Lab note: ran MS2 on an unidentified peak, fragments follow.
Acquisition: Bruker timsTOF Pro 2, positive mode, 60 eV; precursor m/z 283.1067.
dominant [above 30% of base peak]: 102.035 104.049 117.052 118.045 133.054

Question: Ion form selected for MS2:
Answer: [M+H]+
Question: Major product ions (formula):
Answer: 133.054 C8H7NO+; 117.052 C6H7F2+; 104.049 C7H6N+
Question: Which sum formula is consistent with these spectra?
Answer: C14H13F3N2O
Question: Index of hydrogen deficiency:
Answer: 8
Question: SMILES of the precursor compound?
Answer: N#Cc1cccc(C(=O)N2CCC(C(F)(F)F)CC2)c1
